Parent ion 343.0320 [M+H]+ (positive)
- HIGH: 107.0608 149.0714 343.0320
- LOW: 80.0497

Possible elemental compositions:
C10H15Cl2F3O5 (-0.4 ppm), C14H12ClFN2O3S (+1.8 ppm), C9H12ClF5N2O2S (+5.6 ppm); 140 CHNOPSFCl formulas within 10 ppm
Determine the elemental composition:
C14H12ClFN2O3S
Interpreted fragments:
149.0714 C8H9N2O+; 107.0608 C6H7N2+
Give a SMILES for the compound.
CC(=O)Nc1ccc(NS(=O)(=O)c2ccc(F)c(Cl)c2)cc1
Title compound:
N-[4-(3-chloro-4-fluorobenzenesulfonamido)phenyl]acetamide
Which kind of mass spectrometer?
Bruker timsTOF Pro 2
Collision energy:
20 eV
CCS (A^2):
182.3
